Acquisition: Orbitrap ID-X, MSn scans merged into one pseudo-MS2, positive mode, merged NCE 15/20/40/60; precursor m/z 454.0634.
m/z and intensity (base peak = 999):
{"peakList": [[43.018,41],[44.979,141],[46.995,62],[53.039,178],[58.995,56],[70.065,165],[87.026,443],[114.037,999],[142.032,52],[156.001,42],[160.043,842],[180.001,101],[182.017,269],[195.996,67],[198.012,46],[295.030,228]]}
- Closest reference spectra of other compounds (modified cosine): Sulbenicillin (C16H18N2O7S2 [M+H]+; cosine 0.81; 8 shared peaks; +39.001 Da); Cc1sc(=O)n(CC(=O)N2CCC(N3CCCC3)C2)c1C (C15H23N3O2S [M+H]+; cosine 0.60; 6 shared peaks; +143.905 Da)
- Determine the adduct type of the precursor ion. [M+H]+
- Candidate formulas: C19H17ClFN3O5S (-0.1 ppm), C15H13ClF5N7S (-0.1 ppm), C18H19Cl2F2NO6 (+0.8 ppm), C17H19ClF2NO7P (+1.2 ppm), C23H9ClFN7O (+4.4 ppm); 187 CHNOPSFCl formulas within 5 ppm
- Assigned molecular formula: C19H17ClFN3O5S
- Can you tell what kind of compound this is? Organic acids and derivatives > Carboxylic acids and derivatives > Amino acids, peptides, and analogues
- Which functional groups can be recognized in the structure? carboxylic acid; amide; lactam; thioether; benzene ring; aryl fluoride; aryl chloride
- Tentative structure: N12C(=O)C(NC(=O)c3c(-c4c(F)cccc4Cl)noc3C)C1SC(C)(C)C2C(=O)O
- State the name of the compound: Flucloxacillin
